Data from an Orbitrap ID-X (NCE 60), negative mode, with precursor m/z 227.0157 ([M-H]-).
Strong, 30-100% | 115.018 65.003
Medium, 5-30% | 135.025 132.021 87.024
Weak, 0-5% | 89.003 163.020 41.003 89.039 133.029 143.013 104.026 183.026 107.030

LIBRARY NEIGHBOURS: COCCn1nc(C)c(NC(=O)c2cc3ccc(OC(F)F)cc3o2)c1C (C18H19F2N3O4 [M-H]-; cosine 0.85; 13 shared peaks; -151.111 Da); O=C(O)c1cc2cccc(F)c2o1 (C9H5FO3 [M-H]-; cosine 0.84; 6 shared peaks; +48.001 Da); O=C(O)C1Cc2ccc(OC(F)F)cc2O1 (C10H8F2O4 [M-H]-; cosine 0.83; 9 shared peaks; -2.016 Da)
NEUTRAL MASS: 228.0234
CANDIDATE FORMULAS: C10H6F2O4 (-1.9 ppm), C5H12N2O4S2 (-3.8 ppm), C10H10Cl2N2 (+3.8 ppm), C11H7F3S (+4.0 ppm); 13 CHNOPSFCl formulas within 5 ppm
FORMULA: C10H6F2O4
FRAGMENTS: 163.020 C9H4FO2-; 135.025 C8H4FO-; 132.021 C8H4O2-; 115.018 C8H3O-; 87.024 C7H3-
SMILES: O=C(O)c1cc2ccc(OC(F)F)cc2o1
NAME: 6-(difluoromethoxy)-1-benzofuran-2-carboxylic acid
